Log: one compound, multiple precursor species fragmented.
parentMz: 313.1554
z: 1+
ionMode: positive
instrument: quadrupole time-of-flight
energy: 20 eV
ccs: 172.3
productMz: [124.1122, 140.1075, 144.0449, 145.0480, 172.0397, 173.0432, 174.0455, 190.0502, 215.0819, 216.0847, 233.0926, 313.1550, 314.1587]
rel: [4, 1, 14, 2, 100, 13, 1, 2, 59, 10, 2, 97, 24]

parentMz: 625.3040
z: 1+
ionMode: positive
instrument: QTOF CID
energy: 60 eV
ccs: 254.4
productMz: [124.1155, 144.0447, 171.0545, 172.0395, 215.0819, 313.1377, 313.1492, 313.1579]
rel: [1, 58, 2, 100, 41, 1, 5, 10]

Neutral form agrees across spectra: 312.1481 from 313.1554 as [M+H]+, 312.1484 from 625.3040 as [2M+H]+.
- What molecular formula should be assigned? C18H20N2O3
- MS2 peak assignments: from the [M+H]+ precursor, 215.0819 C12H11N2O2+, 172.0397 C10H6NO2+, 144.0449 C9H6NO+, 124.1122 C8H14N+
- Any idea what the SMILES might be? O=C(c1cc2ccccc2c(=O)[nH]1)N1CCOC2CCCCC21
- Compound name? 3-(octahydro-2H-1,4-benzoxazine-4-carbonyl)-1,2-dihydroisoquinolin-1-one
